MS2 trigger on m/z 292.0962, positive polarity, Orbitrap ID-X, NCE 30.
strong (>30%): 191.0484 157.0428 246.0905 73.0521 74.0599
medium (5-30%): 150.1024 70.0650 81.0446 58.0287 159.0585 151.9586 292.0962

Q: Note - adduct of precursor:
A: [M+H]+
Q: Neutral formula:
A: C10H17N3O5S
Q: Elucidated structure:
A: C(COC)(NS(=O)(=O)c1cnc(C(C)C)[nH]1)C(=O)O
